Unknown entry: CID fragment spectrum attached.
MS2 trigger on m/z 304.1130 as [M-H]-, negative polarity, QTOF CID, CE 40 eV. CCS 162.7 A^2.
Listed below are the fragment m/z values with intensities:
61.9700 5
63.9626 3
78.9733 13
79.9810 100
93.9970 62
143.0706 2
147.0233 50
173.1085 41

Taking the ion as [M-H]-, the neutral mass is 304.1130 + 1.0073 = 305.1203 Da.
Even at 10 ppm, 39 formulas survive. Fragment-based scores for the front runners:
C15H19N3O2S +1.6 ppm, 100%
C12H20FN3O3S -2.2 ppm, 100%
C9H21F2N3O4S -5.9 ppm, 100%
Equal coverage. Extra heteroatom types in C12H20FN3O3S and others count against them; C15H19N3O2S stands (+1.6 ppm, RDBE 8).
Candidate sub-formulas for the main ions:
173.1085 C11H13N2-, loss of C4H5NO2S
147.0233 C4H7N2O2S-, loss of C11H11N
93.9970 CH4NO2S-, loss of C14H14N2
79.9810 H2NO2S-, loss of C15H16N2
78.9733 HNO2S-, loss of C15H17N2
61.9700 NOS-, loss of C15H18N2O
Confirmed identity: 3-cyano-N-[2-(7-methyl-1H-indol-3-yl)ethyl]propane-1-sulfonamide, C15H19N3O2S, Cc1cccc2c(CCNS(=O)(=O)CCCC#N)c[nH]c12
